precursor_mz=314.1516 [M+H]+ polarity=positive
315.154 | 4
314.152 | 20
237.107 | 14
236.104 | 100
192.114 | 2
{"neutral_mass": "313.1438", "formula": "C14H20FN3O4", "smiles": "Cn1nc(C2CCCN(C(=O)OCCCF)C2)cc1C(=O)O", "instrument": "Bruker timsTOF Pro 2", "collision_energy": "20 eV", "ccs": "164.3"}
